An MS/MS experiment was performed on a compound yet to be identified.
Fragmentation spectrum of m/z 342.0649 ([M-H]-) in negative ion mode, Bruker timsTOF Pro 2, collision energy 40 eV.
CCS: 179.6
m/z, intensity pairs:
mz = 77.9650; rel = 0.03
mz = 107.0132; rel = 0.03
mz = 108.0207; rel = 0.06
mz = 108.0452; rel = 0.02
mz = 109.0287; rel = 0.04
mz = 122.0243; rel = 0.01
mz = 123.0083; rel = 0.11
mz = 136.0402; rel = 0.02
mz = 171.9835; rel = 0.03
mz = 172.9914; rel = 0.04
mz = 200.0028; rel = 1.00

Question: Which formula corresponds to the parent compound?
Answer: C14H17NO7S
Question: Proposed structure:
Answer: O=C(O)C1(CNS(=O)(=O)c2cccc3c2OCO3)CCOCC1
